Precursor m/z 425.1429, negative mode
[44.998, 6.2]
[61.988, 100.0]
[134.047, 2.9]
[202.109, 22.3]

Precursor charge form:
[M+HCOO]-
What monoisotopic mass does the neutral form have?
380.1444
Which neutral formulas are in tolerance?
C15H20N6O6 (+0.7 ppm), C17H25N4O2PS (+2.9 ppm), C20H22F2O5 (+3.1 ppm), C14H15F3N10 (+3.6 ppm), C12H26F2N2O7S (+4.8 ppm); 55 CHNOPSFCl formulas within 5 ppm
Provide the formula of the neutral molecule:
C15H20N6O6
Formula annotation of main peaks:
61.988 NO3-, 44.998 CHO2-
To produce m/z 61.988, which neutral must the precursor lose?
C16H21N5O5
Diagnostic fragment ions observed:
134.047 = deprotonated adenine
What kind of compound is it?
Nucleosides, nucleotides, and analogues > Purine nucleosides
Proper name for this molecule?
Trabodenoson
Proposed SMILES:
O=[N+]([O-])OCC1OC(n2cnc3c(NC4CCCC4)ncnc32)C(O)C1O
Instrument:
Orbitrap ID-X
Collision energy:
NCE 60
